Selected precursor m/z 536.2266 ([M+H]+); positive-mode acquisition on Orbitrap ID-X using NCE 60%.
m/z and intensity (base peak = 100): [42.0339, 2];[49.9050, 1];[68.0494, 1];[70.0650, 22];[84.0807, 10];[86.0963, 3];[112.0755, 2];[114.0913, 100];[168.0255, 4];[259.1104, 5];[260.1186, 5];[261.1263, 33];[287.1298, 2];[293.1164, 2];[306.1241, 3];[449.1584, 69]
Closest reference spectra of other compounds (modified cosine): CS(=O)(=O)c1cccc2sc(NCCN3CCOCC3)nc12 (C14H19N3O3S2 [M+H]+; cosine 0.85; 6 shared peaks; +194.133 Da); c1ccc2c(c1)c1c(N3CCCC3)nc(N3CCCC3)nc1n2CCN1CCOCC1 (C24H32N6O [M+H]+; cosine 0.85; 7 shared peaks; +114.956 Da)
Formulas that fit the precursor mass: C29H28F3N5O2 (-0.3 ppm), C21H35FN5O8P (-2.6 ppm), C22H35ClFN5O7 (-3.0 ppm), C21H44Cl2N3O4PS (+4.9 ppm); 166 CHNOPSFCl formulas within 5 ppm
State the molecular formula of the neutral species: C29H28F3N5O2
Peak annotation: 449.1584 C25H20F3N4O+, 260.1186 C17H14N3+, 168.0255 C8H4F2NO+, 114.0913 C6H12NO+, 84.0807 C5H10N+, 70.0650 C4H8N+
Top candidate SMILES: c1(NCCN2CCOCC2)ncc2cc(-c3cc(C(=O)Nc4cccc(C(F)(F)F)c4)ccc3C)ccc2n1
Putative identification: AMG-47a
